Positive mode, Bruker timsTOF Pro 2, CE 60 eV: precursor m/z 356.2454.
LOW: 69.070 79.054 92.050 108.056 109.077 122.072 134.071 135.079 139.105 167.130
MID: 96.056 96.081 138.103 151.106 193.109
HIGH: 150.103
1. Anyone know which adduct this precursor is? [M+H]+
2. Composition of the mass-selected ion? C20H30N5O+
3. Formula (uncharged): C20H29N5O
4. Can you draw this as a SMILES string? CC(C)c1ccc(CCNC(=O)NCc2nnc3n2CCCCC3)cc1
